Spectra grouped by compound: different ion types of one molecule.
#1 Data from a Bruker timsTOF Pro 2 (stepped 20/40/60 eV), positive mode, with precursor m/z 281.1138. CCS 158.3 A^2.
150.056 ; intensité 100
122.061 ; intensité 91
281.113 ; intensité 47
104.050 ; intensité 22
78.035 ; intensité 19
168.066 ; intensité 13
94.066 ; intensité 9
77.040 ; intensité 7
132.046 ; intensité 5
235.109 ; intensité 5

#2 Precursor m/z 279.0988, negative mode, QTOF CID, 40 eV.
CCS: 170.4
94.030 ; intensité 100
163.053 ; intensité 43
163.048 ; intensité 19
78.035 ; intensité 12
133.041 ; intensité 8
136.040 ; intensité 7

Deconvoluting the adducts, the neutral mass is 280.1065 from 281.1138 as [M+H]+, 280.1061 from 279.0988 as [M-H]-.
From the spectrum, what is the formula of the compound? C13H16N2O5
Interpreted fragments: from the [M+H]+ precursor, 150.056 C8H8NO2+, 122.061 C7H8NO+, 104.050 C7H6N+, 94.066 C6H8N+, 78.035 C5H4N+
Identify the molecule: 4-(3-ethoxypyridine-2-carbonyl)morpholine-2-carboxylic acid
Top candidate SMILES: CCOc1cccnc1C(=O)N1CCOC(C(=O)O)C1
